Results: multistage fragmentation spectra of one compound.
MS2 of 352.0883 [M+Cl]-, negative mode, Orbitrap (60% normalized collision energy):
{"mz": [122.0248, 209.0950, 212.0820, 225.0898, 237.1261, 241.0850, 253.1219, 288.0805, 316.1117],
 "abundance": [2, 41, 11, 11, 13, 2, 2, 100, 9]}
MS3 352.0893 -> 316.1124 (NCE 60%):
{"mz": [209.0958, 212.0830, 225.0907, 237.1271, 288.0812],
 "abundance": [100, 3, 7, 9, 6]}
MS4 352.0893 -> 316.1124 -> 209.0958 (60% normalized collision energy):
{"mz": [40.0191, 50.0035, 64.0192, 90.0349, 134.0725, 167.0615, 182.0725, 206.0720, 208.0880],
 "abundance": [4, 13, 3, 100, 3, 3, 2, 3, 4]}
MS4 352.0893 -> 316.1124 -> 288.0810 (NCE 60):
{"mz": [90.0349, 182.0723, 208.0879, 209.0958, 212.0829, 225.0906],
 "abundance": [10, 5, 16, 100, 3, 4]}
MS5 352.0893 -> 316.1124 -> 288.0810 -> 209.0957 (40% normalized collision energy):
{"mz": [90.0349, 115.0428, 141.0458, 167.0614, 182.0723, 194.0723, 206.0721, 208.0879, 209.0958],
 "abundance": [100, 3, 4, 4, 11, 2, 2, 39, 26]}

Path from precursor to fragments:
C16H19ClN3O2S- -(ClH)-> C16H18N3O2S- -(C3H7O2S)-> C13H11N3-
C16H19ClN3O2S- -(ClH)-> C16H18N3O2S- -(C2H4)-> C14H14N3O2S- -(CH3O2S)-> C13H11N3-
Q: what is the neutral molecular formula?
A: C16H19N3O2S
Q: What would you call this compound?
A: 6-cyclobutyl-N-(4-methanesulfonylphenyl)-2-methylpyrimidin-4-amine
Q: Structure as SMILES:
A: Cc1nc(Nc2ccc(S(C)(=O)=O)cc2)cc(C2CCC2)n1
